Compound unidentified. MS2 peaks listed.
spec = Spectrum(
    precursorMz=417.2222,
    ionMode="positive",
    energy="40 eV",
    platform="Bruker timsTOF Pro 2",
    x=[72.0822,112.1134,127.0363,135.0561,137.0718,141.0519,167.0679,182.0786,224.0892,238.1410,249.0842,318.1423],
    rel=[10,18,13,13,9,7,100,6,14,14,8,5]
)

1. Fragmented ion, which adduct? [M+H]+
2. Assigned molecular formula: C21H26F2N6O
3. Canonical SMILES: CC(C)(C(NC(=O)c1cn(CCCC#N)nn1)c1ccc(F)c(F)c1)N1CCCC1
